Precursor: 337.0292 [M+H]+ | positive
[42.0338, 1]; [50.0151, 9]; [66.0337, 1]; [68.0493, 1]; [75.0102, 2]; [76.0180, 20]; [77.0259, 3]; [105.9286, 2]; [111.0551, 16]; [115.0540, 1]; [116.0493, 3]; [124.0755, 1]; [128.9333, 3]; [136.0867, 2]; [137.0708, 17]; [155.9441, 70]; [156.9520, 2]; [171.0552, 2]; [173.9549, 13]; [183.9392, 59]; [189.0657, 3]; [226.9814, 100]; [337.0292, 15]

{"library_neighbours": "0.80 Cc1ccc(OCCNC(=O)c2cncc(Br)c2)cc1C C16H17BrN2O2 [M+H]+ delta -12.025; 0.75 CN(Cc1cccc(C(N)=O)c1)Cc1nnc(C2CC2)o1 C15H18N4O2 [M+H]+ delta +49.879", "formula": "C13H13BrN4O2", "smiles": "Cc1ccc(=O)n(CCNC(=O)c2cncc(Br)c2)n1", "instrument": "Orbitrap ID-X, MSn scans merged into one pseudo-MS2", "collision_energy": "merged NCE 20/30/40/60"}
